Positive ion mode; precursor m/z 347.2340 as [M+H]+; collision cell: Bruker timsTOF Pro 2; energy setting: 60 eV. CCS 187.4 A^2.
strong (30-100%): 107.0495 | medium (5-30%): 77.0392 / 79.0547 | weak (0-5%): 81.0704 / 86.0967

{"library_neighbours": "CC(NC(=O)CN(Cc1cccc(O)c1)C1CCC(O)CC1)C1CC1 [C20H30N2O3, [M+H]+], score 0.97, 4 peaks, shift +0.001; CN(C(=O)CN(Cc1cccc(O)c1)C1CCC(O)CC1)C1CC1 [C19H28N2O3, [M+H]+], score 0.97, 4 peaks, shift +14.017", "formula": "C20H30N2O3", "fragments": "107.0495 C7H7O+, 81.0704 C6H9+, 79.0547 C6H7+, 77.0392 C6H5+", "diagnostic_ions": "77.0392 = phenyl", "smiles": "C1CC1N(CC)C(=O)CN(Cc1cccc(O)c1)C1CCC(O)CC1"}
